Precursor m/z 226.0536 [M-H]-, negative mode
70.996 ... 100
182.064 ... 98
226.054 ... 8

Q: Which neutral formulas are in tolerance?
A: C5H14ClN5OS (+0.5 ppm), C11H6FN5 (+0.7 ppm), C10H13NO3S (-3.2 ppm), C8H7F2N5O (-4.4 ppm); 6 CHNOPSFCl formulas within 5 ppm
Q: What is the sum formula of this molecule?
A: C10H13NO3S
Q: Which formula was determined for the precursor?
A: C10H12NO3S-
Q: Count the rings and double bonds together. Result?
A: 5
Q: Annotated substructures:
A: carboxylic acid; thiazole
Q: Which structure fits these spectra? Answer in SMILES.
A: Cc1nc(C2CCCOC2)sc1C(=O)O
Q: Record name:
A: 4-methyl-2-(oxan-3-yl)-1,3-thiazole-5-carboxylic acid
Q: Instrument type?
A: Orbitrap ID-X
Q: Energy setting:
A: stepped or merged NCE 15/20/60
